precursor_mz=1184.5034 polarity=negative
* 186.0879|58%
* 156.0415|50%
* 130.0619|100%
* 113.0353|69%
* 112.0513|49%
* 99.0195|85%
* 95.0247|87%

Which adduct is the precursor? [M+HCOO]-. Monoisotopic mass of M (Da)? 1139.5063. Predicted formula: C58H73N7O17. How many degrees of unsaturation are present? 26. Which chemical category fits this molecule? Carboxylic acids and derivatives / Amino acids, peptides, and analogues. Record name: Anidulafungin. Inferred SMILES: OC1CC2C(=O)NC(C(O)C(O)c3ccc(O)cc3)C(=O)NC(C(C)O)C(=O)N3CC(C)C(O)C3C(=O)NC(O)C(O)CC(NC(=O)c3ccc(-c4ccc(-c5ccc(OCCCCC)cc5)cc4)cc3)C(=O)NC(C(C)O)C(=O)N2C1. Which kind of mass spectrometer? Orbitrap ID-X. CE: 60% (normalized).
